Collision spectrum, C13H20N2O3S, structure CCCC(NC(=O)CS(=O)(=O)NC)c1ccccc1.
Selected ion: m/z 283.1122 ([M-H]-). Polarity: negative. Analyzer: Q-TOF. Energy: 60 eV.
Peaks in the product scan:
m/z 63.9626,34;78.9863,26;92.9900,100;108.0131,15;108.0226,2
CCS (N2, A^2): 166.6
